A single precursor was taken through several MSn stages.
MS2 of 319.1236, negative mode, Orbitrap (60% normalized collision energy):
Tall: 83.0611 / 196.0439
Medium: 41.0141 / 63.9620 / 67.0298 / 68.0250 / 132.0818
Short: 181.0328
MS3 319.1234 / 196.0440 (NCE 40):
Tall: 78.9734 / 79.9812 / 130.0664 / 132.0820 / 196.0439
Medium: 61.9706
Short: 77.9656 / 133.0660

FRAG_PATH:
C15H19N4O2S-, minus C6H9N3 gives C9H10NO2S-
Adduct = [M-H]-
Formula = C15H20N4O2S
Smiles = CC(C)n1ncnc1CNS(=O)(=O)c1ccc2c(c1)CCC2
